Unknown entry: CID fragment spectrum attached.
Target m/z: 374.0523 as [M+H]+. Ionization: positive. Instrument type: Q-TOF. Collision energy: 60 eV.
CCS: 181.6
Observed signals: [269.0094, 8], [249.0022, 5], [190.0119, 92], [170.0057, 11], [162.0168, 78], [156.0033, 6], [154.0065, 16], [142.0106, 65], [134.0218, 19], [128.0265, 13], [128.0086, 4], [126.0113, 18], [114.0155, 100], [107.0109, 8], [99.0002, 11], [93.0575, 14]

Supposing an [M+H]+ ion, M works out to 374.0523 - 1.0073 = 373.0450 Da.
Taking C15H11ClF3N3O3 from the 160 candidates at 10 ppm (+2.5 ppm error, RDBE 10).
Reading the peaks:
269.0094 C12H5ClF3N2+, loss of C3H7NO3
249.0022 C12H4ClF2N2+, loss of C3H8FNO3
190.0119 C7H3F3NO2+, loss of C8H9ClN2O
162.0168 C6H3F3NO+, loss of C9H9ClN2O2
134.0218 C5H3F3N+, loss of C10H9ClN2O3
114.0155 C5H2F2N+, loss of C10H10ClFN2O3
Substructure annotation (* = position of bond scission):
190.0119 *C(=O)c1ccc(C(F)(F)F)[nH]c1=O
162.0168 *c1ccc(C(F)(F)F)[nH]c1=O
Formula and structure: C15H11ClF3N3O3; CNC(=O)c1cc(NC(=O)c2ccc(C(F)(F)F)[nH]c2=O)ccc1Cl
